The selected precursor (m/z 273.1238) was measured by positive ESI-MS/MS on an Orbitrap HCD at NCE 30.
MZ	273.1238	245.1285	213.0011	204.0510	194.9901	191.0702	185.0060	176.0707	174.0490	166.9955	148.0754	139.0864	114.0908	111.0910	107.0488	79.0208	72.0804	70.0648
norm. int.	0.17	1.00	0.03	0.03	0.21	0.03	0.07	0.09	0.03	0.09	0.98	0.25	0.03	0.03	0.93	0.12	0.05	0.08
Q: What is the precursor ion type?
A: [M+H]+
Q: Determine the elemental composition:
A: C15H16N2O3
Q: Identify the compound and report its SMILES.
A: CN1C(=O)C2CCCN2C(=O)C1=Cc1ccc(O)cc1
Q: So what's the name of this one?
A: (3Z,8aS)-3-[(4-hydroxyphenyl)methylidene]-2-methyl-6,7,8,8a-tetrahydropyrrolo[1,2-a]pyrazine-1,4-dione
